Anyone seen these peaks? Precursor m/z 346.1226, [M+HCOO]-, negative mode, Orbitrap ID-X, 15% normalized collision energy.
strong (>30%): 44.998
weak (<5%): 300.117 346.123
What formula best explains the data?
C16H19N3OS
Which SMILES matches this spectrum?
O=C(NCc1ccnc(-c2ccsc2)c1)NC1CCCC1
